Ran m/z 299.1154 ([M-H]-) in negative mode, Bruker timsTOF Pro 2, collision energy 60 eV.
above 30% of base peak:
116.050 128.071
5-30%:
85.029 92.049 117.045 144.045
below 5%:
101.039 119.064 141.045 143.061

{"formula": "C15H16N4O3", "smiles": "CC1(C(=O)O)CCN(C(=O)c2cn(-c3ccccc3)nn2)C1", "name": "3-methyl-1-(1-phenyl-1H-1,2,3-triazole-4-carbonyl)pyrrolidine-3-carboxylic acid"}
